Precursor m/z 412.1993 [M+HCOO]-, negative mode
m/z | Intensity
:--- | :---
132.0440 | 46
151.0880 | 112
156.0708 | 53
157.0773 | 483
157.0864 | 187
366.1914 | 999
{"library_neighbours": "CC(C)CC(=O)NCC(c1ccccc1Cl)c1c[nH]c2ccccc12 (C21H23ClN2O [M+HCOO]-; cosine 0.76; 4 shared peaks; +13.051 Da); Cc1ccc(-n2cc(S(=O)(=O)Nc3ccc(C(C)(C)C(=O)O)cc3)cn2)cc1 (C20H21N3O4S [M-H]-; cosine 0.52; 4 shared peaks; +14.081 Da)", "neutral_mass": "367.2008", "formula": "C20H25N5O2", "smiles": "CN1CC2C(CCCN2C(=O)NCCc2ccc(-n3cccn3)cc2)C1=O", "instrument": "Bruker timsTOF Pro 2", "collision_energy": "20/40/60 eV combined", "ccs": "198.4"}
